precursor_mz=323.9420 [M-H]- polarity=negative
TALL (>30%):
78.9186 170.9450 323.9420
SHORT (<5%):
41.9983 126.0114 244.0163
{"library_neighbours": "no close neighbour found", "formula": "C13H9BrClNO2", "fragments": "170.9450 C6H4BrO-, 126.0114 C6H5ClN-, 78.9186 Br-", "rdbe": "9", "class": "Anilides", "name": "5-Bromo-4'-chlorosalicylanilide", "smiles": "O=C(Nc1ccc(Cl)cc1)c1cc(Br)ccc1O", "instrument": "Orbitrap ID-X, MSn scans merged into one pseudo-MS2", "collision_energy": "merged NCE 20/40/45/60"}
